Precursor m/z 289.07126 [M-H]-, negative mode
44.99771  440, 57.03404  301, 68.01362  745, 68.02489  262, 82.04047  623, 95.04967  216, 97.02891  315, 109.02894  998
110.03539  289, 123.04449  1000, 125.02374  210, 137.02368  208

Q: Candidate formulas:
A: C11H18F4S2 (-0.2 ppm), C15H14O6 (-1.7 ppm), C13H14ClF3N2 (-4.2 ppm); 25 CHNOPSFCl formulas within 5 ppm
Q: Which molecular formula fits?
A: C15H14O6
Q: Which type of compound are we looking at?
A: Flavans
Q: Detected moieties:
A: phenol; alcohol; benzene ring
Q: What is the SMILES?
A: c1(O)cc(C2Oc3cc(O)cc(O)c3CC2O)ccc1O
Q: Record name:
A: (+)-catechin
Q: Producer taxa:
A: Camellia sinensis, Vitis vinifera, Malus pumila and others
Q: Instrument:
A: Orbitrap ID-X
Q: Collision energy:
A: 60% (normalized)
